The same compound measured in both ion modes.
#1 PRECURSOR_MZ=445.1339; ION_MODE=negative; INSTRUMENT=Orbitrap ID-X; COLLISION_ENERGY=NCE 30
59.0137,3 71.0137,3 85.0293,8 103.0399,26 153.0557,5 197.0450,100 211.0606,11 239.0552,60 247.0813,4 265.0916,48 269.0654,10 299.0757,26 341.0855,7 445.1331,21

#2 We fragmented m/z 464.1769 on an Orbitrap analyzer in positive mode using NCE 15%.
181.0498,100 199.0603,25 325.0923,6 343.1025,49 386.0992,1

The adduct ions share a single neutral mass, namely 446.1412 from 445.1339 as [M-H]-, 446.1431 from 464.1769 as [M+NH4]+.
Question: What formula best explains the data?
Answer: C19H26O12
Question: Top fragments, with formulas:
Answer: from the [M+NH4]+ precursor, 343.1025 C15H19O9+, 325.0923 C15H17O8+, 199.0603 C9H11O5+, 181.0498 C9H9O4+
Question: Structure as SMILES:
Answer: COc1cc(C(=O)OCC2OC(OC(C)(C)C(=O)O)C(O)C(O)C2O)cc(OC)c1O
